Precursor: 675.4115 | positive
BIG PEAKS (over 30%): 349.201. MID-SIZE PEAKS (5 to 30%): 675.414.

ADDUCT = [2M+Na]+
FORMULA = C19H26N4O
INSTRUMENT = Bruker timsTOF Pro 2
COLLISION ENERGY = 20/40/60 eV combined
CCS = 263.9
